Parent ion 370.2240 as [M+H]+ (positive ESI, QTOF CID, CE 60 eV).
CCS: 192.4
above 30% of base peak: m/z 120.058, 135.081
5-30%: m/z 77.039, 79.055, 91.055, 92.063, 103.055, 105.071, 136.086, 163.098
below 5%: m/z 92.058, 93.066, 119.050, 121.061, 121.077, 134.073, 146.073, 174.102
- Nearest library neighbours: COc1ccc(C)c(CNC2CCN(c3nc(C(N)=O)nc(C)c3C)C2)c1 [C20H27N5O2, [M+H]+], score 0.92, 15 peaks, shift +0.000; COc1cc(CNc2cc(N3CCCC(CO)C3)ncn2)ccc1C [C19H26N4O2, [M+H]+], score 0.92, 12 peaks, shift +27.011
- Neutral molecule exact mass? 369.2165
- So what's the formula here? C20H27N5O2
- Determine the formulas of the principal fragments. 135.081 C9H11O+, 120.058 C6H6N3+, 105.071 C8H9+
- Structure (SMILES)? COc1cc(CNC2CCN(c3nc(C(N)=O)nc(C)c3C)C2)ccc1C
